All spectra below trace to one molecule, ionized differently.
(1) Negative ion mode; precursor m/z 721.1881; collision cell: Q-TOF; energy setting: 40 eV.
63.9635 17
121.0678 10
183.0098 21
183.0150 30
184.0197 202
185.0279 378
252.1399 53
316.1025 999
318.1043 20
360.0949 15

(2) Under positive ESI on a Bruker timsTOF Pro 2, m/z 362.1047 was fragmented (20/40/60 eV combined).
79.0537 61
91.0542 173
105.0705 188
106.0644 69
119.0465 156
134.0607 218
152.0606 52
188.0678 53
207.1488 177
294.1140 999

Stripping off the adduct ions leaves 361.0977 from 721.1881 as [2M-H]-, 361.0974 from 362.1047 as [M+H]+.
FORMULA	C18H19NO5S
FRAGMENTS	from the [2M-H]- precursor, 316.1025 C17H18NO3S-; 185.0279 C8H9O3S-
SMILES	N1(S(=O)(=O)Cc2cccc(OC)c2)CCC(C(=O)O)c2ccccc21
